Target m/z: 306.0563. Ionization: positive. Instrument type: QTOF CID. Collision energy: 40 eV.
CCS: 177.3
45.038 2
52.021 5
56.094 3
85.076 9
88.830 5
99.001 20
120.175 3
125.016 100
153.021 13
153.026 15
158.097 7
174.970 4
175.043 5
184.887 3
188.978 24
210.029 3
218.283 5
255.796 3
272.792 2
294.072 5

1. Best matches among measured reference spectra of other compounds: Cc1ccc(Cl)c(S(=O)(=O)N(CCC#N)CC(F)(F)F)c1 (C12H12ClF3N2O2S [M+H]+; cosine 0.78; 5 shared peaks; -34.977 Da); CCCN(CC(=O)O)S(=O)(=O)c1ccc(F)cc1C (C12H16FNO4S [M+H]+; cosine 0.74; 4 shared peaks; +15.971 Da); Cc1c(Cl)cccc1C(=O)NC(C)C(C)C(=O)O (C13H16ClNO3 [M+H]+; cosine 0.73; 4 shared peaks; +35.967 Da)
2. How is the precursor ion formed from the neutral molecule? [M+H]+
3. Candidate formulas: C12H16ClNO4S (+0.5 ppm), C8H14F2NO7P (+4.7 ppm), C10H13ClFN5OS (-7.6 ppm); 64 CHNOPSFCl formulas within 10 ppm
4. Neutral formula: C12H16ClNO4S
5. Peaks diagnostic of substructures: 125.016 = chlorobenzyl
6. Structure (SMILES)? Cc1ccc(S(=O)(=O)NCC2(CO)COC2)cc1Cl
